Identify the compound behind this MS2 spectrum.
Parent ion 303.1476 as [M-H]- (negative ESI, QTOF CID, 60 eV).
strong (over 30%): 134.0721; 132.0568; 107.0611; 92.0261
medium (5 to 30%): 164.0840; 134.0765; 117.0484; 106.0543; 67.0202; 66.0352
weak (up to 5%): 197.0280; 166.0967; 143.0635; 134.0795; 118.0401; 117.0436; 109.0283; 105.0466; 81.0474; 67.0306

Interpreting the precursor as [M-H]- gives M = 303.1476 + 1.0073, i.e. 304.1549 Da.
With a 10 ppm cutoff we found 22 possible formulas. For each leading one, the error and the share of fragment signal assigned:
C12H21FN4O4 +0.6 ppm, 96%
C15H20N4O3 +4.4 ppm, 96%
C12H24N4O3S -6.7 ppm, 94%
Tied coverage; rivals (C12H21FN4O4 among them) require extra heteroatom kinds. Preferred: C15H20N4O3, +4.4 ppm, RDBE 8.
Diagnostic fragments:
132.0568 C7H6N3-, loss of C8H13NO3
117.0484 C7H5N2-, loss of C8H14N2O3
107.0611 C6H7N2-, loss of C9H12N2O3
106.0543 C6H6N2-, loss of C9H13N2O3
92.0261 C4H2N3-, loss of C11H17NO3
67.0202 C4H3O-, loss of C11H16N4O2
66.0352 C4H4N-, loss of C11H15N3O3
Interpreted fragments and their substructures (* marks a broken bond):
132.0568 *C1CC(c2ncc[nH]2)N(*)C1
Answer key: 2-(3,5-dimethyl-1,2-oxazol-4-yl)-1-[(4R)-2-(1H-imidazol-2-yl)-4-methoxypyrrolidin-1-yl]ethan-1-one (C15H20N4O3); SMILES c1(C2CC(OC)CN2C(=O)Cc2c(C)noc2C)ncc[nH]1
